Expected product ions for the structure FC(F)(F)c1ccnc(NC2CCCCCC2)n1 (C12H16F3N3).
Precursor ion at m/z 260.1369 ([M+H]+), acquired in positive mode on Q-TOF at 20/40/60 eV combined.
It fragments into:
strong (>30%): 144.037 [C5H4F2N3+] 164.044 [C5H5F3N3+] 260.137 [C12H17F3N3+]
medium (5-30%): 94.040 [C4H4N3+] 117.026
weak (<5%): 67.029 97.102 [C7H13+]
